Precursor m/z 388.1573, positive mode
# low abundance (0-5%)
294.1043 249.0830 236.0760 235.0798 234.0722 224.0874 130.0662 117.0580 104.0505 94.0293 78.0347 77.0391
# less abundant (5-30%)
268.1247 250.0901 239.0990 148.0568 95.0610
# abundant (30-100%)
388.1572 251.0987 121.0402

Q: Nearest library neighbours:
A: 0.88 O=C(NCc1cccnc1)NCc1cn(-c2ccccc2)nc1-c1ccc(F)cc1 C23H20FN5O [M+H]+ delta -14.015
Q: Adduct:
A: [M+H]+
Q: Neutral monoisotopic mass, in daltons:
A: 387.1495
Q: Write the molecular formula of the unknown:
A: C22H18FN5O
Q: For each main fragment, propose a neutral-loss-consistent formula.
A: 268.1247 C16H15FN3+, 251.0987 C16H12FN2+, 121.0402 C6H5N2O+
Q: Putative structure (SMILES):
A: O=C(NCc1cn(-c2ccccc2)nc1-c1ccc(F)cc1)Nc1cccnc1
Q: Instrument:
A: Bruker timsTOF Pro 2
Q: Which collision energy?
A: stepped 20/40/60 eV
Q: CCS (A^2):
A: 197.5
